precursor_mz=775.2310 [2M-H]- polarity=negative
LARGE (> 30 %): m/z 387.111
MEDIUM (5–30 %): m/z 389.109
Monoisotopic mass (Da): 388.1190
Which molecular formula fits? C20H21ClN2O4
MS2 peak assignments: 387.111 C20H20ClN2O4-
Ring/double-bond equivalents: 11
MS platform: Bruker timsTOF Pro 2
Energy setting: 20 eV
Collision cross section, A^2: 261.7
